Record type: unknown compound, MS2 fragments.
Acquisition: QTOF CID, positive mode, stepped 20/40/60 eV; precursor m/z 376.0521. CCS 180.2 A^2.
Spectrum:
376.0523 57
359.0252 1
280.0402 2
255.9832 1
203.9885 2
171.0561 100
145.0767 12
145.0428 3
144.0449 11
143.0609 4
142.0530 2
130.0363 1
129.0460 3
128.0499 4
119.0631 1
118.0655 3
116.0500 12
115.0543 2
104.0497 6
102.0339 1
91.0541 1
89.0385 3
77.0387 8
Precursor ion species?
[M+H]+
Identify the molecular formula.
C17H14ClN3O3S
Give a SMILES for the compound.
CS(=O)(=O)c1cc(NC(=O)c2cnn(-c3ccccc3)c2)ccc1Cl
